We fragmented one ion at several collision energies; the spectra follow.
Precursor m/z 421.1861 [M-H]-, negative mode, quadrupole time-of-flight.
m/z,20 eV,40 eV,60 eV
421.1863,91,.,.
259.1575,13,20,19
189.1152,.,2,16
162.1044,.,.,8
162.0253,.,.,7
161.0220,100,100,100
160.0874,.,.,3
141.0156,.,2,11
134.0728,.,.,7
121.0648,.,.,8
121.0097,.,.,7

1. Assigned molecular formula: C21H25F3N4O2
2. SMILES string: C1(c2nc(C3CCCN(C(=O)C(C)(C)Oc4ccc(C(F)(F)F)cc4)C3)n[nH]2)CC1
